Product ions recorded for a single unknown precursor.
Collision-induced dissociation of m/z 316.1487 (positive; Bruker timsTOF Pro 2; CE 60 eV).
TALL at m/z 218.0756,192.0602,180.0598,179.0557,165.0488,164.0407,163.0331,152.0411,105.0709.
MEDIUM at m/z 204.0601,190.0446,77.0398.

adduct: [M+H]+
formula: C17H21N3OS
smiles: COC1C2CC3CN(c4ncnc5sc(C)c(C)c45)C1C3C2
name: 4-{5,6-dimethylthieno[2,3-d]pyrimidin-4-yl}-2-methoxy-4-azatricyclo[4.2.1.0,3,7]nonane
